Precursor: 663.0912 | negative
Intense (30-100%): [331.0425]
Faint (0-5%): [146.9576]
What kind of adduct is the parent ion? [2M-H]-
State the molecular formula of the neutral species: C12H16N2O5S2
Can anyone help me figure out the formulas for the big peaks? 331.0425 C12H15N2O5S2-
Annotated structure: O=C(O)C1CCCN(C(=O)CNS(=O)(=O)c2cccs2)C1
Compound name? 1-[2-(thiophene-2-sulfonamido)acetyl]piperidine-3-carboxylic acid
MS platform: Bruker timsTOF Pro 2
Which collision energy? 20 eV
CCS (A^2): 230.5
